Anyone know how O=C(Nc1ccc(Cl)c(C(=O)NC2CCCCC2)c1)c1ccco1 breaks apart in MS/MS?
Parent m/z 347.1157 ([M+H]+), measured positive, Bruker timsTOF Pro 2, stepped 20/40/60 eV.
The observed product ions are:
95.0132 : 44 C5H3O2+
164.0266 : 8 C9H7ClN+
179.9856 : 4 C8H3ClNO2+
185.0475 : 6
192.0214 : 6 C10H7ClNO+
220.0166 : 16 C11H7ClNO2+
248.0115 : 100 C12H7ClNO3+
265.0380 : 22 C12H10ClN2O3+
347.1164 : 54 C18H20ClN2O3+
